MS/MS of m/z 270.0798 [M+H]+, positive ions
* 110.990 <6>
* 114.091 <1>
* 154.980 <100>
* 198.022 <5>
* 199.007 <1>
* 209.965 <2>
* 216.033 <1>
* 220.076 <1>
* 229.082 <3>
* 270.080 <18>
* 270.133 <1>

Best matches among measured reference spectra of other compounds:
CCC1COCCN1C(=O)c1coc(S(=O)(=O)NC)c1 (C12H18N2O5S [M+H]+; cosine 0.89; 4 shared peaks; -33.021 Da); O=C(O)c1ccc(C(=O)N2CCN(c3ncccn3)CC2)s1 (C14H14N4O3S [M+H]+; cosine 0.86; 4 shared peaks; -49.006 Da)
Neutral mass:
269.0722
What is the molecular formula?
C12H15NO4S
Substructures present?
carboxylic acid, amide, morpholine, thiophene
Inferred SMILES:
CCC1COCCN1C(=O)c1ccc(C(=O)O)s1
MS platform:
Orbitrap ID-X
Collision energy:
NCE 20%
